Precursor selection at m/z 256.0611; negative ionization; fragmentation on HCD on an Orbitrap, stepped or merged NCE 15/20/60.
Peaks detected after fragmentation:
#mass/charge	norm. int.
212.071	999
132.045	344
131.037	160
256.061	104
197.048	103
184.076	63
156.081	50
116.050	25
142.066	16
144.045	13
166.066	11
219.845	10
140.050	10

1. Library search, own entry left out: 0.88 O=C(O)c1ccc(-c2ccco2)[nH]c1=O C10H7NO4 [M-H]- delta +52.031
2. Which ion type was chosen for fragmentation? [M-H]-
3. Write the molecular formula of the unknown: C14H11NO4
4. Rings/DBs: 10
5. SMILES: O=C(O)c1occc1CN1C(=O)Cc2ccccc21
